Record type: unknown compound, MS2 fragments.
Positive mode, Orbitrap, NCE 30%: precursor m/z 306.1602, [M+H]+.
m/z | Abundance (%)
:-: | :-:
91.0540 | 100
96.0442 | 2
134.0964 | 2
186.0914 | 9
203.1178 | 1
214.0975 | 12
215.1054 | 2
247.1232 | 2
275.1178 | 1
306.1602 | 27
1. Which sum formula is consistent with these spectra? C19H19N3O
2. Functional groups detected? tertiary amine; benzene ring; pyrimidine
3. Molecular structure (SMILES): CN(Cc1ccccc1)Cc1cc(=O)nc(-c2ccccc2)[nH]1
